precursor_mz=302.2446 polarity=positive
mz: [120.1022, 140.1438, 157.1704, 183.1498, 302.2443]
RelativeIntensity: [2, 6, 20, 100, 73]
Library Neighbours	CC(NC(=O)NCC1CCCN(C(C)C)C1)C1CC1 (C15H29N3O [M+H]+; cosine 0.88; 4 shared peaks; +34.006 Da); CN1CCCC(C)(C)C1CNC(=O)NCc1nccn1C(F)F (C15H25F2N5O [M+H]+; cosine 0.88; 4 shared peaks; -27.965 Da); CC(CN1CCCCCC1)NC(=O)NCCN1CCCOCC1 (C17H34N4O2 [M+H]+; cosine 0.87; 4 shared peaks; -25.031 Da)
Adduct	[M+H]+
Formula	C15H31N3O3
Smiles	COCCC(CO)NC(=O)NCC1N(C)CCCC1(C)C
Name	3-(1-hydroxy-4-methoxybutan-2-yl)-1-[(1,3,3-trimethylpiperidin-2-yl)methyl]urea
Instrument	Bruker timsTOF Pro 2
Collision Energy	20 eV
Ccs	174.3
